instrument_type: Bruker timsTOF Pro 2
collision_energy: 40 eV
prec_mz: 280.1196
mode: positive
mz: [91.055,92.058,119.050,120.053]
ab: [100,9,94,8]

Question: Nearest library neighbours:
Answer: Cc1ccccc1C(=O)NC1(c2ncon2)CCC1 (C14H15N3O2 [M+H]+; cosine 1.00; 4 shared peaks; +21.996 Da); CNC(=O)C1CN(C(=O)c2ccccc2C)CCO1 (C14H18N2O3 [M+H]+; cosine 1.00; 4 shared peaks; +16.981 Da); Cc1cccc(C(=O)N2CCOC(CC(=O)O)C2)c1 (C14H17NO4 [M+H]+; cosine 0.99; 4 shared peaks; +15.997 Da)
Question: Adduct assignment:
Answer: [M+H]+
Question: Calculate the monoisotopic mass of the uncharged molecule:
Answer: 279.1120
Question: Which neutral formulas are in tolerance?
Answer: C7H15ClFN9 (+0.1 ppm), C15H13N5O (+1.1 ppm), C12H14FN5O2 (-3.0 ppm), C9H15F2N5O3 (-7.1 ppm); 20 CHNOPSFCl formulas within 10 ppm
Question: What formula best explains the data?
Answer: C15H13N5O
Question: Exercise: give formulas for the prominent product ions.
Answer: 119.050 C8H7O+, 91.055 C7H7+
Question: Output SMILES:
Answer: Cc1ccccc1C(=O)Nc1cnn(-c2ncccn2)c1
Question: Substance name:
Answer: 2-methyl-N-[1-(pyrimidin-2-yl)-1H-pyrazol-4-yl]benzamide
